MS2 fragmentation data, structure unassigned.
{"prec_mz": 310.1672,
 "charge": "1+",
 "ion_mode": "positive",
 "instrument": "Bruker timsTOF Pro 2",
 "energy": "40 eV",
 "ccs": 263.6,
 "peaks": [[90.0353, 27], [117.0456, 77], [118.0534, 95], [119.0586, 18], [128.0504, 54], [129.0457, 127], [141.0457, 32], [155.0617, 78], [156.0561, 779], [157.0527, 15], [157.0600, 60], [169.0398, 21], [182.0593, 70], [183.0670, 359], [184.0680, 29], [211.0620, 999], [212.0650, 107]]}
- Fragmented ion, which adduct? [M+H]+
- Which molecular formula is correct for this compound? C17H19N5O
- Predicted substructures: amide; aniline nitrogen; nitrile; benzene ring; pyrazole
- Candidate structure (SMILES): C(=O)(c1ccc(-n2ncc(C#N)c2N)cc1)N(CC)CC(=C)C
